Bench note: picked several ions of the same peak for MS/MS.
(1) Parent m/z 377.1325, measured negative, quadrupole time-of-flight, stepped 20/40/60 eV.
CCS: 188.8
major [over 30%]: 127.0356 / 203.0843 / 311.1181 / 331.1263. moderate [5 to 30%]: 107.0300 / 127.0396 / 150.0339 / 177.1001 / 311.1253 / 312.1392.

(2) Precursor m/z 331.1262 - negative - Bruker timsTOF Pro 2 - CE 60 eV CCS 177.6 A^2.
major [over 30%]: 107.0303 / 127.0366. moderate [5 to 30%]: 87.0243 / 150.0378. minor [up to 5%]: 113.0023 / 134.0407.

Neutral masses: 332.1343 from 377.1325 as [M+HCOO]-; 332.1335 from 331.1262 as [M-H]-.
formula: C18H18F2N2O2
fragments: from the [M+HCOO]- precursor, 331.1263 C18H17F2N2O2-, 311.1181 C18H16FN2O2-, 127.0356 C7H5F2-, 107.0300 C7H4F-
smiles: Cc1cccc(C(=O)NCCNC(=O)Cc2cc(F)ccc2F)c1
